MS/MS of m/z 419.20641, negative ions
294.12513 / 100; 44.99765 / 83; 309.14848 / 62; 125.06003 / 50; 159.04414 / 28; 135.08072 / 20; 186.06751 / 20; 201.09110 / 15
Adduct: [M+HCOO]-
Neutral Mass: 374.2093
Formula: C22H30O5
Fragments: 309.14848 C20H21O3-, 294.12513 C19H18O3-, 125.06003 C7H9O2-
Class: Steroids and steroid derivatives / Hydroxysteroids
Smiles: CC12CC(O)C3C(CC(C)C4=CC(=O)C=CC43C)C1CCC2(O)C(=O)CO
Name: methylprednisolone
Instrument: Orbitrap ID-X
Collision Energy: NCE 60%
